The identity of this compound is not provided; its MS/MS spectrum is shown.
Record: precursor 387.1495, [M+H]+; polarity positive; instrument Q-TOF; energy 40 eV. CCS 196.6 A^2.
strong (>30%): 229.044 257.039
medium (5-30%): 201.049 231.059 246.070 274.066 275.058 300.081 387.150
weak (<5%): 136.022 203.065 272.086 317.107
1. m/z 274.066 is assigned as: C13H12N3O2S+
2. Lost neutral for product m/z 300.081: C4H9NO
3. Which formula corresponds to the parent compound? C19H22N4O3S
4. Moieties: amide; furan; thiophene; pyrimidine
5. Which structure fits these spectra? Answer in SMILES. Cc1nc(-c2ccco2)nc2sc(C(=O)NCCNC(=O)C(C)C)c(C)c12
